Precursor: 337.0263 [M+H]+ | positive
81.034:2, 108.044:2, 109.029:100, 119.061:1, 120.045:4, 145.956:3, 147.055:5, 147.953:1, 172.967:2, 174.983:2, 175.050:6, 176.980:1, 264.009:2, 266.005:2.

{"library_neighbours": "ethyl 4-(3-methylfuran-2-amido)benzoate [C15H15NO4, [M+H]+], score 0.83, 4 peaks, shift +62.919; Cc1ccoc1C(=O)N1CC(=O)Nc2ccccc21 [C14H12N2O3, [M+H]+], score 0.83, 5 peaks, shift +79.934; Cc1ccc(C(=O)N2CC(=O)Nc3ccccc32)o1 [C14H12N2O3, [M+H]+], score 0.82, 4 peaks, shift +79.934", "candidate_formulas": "C17H11ClF2OS (+0.9 ppm), C14H10Cl2N4O2 (+2.8 ppm), C7H12ClF3N6S2 (-4.5 ppm); 124 CHNOPSFCl formulas within 10 ppm", "formula": "C14H10Cl2N4O2", "smiles": "Cc1ccoc1C(=O)Nc1cnn(-c2ncc(Cl)cc2Cl)c1", "instrument": "Bruker timsTOF Pro 2", "collision_energy": "40 eV", "ccs": "175.3"}
